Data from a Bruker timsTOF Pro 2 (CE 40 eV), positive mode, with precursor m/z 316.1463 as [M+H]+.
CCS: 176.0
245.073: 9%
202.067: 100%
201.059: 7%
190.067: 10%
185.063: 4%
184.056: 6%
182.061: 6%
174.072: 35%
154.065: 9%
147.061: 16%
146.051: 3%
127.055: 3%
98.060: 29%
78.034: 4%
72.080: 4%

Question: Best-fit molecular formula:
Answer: C17H18FN3O2
Question: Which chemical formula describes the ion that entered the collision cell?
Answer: C17H19FN3O2+
Question: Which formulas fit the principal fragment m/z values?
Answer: 245.073 C13H10FN2O2+; 202.067 C12H9FNO+; 201.059 C12H8FNO+; 190.067 C11H9FNO+; 182.061 C12H8NO+; 174.072 C11H9FN+; 154.065 C11H8N+; 98.060 C5H8NO+
Question: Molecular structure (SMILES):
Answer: O=C(NCc1cccnc1Oc1cccc(F)c1)N1CCCC1
Question: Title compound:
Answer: N-{[2-(3-fluorophenoxy)pyridin-3-yl]methyl}pyrrolidine-1-carboxamide
